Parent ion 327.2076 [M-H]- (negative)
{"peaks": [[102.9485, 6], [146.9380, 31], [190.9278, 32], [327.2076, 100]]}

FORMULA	C20H28N2O2
INSTRUMENT	Orbitrap ID-X
COLLISION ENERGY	NCE 20%
